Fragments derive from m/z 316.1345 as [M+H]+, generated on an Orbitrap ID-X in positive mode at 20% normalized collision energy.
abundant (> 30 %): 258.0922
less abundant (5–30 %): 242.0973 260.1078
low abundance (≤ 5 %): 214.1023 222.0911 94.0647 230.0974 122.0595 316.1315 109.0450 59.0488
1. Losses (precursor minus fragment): C3H6O2 (C3H6O2 (methyl acetate or propionic acid)) to 242.0973
2. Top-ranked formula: C18H18FNO3
3. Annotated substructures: amide; benzene ring; aryl fluoride
4. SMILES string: O=C(Cc1ccc(F)cc1)Nc1cccc(C2OCCCO2)c1
